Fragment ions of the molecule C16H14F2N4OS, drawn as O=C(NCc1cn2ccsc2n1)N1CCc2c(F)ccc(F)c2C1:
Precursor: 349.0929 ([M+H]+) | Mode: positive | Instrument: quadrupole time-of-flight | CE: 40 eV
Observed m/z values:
196.058 0.02 "C10H8F2NO+", 180.023 0.05 "C7H6N3OS+", 170.078 0.03 "C9H10F2N+", 153.051 0.04 "C9H7F2+", 139.013 0.05, 137.017 1.00 "C6H5N2S+", 111.002 0.05
CCS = 181.1
